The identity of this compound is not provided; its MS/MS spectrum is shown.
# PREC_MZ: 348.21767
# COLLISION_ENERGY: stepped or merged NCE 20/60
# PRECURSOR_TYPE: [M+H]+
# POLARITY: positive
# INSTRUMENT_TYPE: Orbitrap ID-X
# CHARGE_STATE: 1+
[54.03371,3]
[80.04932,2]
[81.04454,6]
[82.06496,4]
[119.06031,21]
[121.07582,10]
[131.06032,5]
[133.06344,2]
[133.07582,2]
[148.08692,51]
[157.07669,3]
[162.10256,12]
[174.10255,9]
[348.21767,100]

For [M+H]+ the neutral molecule weighs 348.21767 - 1.0073 = 347.2104.
There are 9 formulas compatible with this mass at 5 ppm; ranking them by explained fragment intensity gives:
C21H25N5 -1.7 ppm, 98%
C13H29N7O2S +0.1 ppm, 19%
C15H30ClN5O2 +4.6 ppm, 11%
C20H29NO4 +2.1 ppm, 7%
Assigned: C21H25N5; ppm error -1.7; rings + double bonds 12.
Top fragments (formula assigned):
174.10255 C10H12N3+, loss of C11H14N2
162.10256 C9H12N3+, loss of C12H14N2
148.08692 C8H10N3+, loss of C13H16N2
121.07582 C7H9N2+, loss of C14H17N3
119.06031 C7H7N2+, loss of C14H19N3
Which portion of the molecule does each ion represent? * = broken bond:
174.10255 *C1CN(c2ccnc(C3CC3)n2)C1
162.10256 *CN(C*)c1ccnc(C2CC2)n1
121.07582 *c1ccnc(C2CC2)n1
119.06031 *c1ccnc(C2CC2)n1
Solution: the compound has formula C21H25N5 and SMILES c1(C(C)(C)C)nc2ccccc2n1C1CN(c2ccnc(C3CC3)n2)C1.
